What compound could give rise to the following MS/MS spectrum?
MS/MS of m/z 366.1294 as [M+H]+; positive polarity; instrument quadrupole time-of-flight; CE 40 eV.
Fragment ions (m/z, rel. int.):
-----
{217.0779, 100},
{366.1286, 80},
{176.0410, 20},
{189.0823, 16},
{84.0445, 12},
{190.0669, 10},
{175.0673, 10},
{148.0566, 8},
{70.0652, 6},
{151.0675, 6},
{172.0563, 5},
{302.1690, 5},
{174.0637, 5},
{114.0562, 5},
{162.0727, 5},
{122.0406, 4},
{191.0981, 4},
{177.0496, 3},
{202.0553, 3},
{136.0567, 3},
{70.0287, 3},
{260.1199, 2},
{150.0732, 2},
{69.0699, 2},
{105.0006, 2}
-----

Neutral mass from [M+H]+: 366.1294 - 1.0073 = 365.1221 Da.
formula_candidates=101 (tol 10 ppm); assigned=C17H20FN3O3S; error=+3.2 ppm; rdbe=9
My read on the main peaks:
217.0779 C12H10FN2O+, loss of C5H11NO2S
189.0823 C11H10FN2+, loss of C6H11NO3S
175.0673 C10H8FN2+, loss of C7H13NO3S
84.0445 C4H6NO+, loss of C13H15FN2O2S
70.0652 C4H8N+, loss of C13H13FN2O3S
Formula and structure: C17H20FN3O3S; n1c(C)c(C(=O)N2CCS(=O)(=O)C(C)C2)c(C)n1-c1ccc(F)cc1
